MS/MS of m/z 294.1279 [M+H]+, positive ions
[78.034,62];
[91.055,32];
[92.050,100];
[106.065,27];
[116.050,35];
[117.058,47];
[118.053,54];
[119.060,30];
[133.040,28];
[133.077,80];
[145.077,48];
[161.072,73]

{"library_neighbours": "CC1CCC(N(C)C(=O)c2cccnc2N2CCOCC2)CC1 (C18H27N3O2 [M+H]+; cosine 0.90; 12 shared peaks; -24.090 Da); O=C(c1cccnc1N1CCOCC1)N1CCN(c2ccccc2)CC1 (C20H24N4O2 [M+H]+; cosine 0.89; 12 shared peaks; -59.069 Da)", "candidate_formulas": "C14H19N3O2S (+2.8 ppm), C12H24NO3PS (-2.8 ppm), C8H19ClF3N5O (-8.2 ppm), C15H20NO3P (+8.7 ppm), C11H23N3O2S2 (-8.7 ppm); 27 CHNOPSFCl formulas within 10 ppm", "formula": "C14H19N3O2S", "precursor_ion": "C14H20N3O2S+", "smiles": "C1CN(c2ncccc2C(=O)N2CCSCC2)CCO1", "instrument": "Bruker timsTOF Pro 2", "collision_energy": "60 eV", "ccs": "166.7"}
